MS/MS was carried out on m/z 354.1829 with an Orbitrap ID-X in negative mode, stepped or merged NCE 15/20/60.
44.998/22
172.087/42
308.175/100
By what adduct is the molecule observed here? [M+HCOO]-. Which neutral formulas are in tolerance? C16H24FN3O2 (-1.8 ppm), C19H23N3O (+1.9 ppm), C9H24FN9S (-4.0 ppm), C18H28ClNO (-4.0 ppm); 8 CHNOPSFCl formulas within 5 ppm. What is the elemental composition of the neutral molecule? C19H23N3O. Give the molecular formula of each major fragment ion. 308.175 C19H22N3O-. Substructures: amide, benzene ring. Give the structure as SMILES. Cc1nc2ccc(NC(=O)CC3CC4CCC3C4)cc2nc1C.
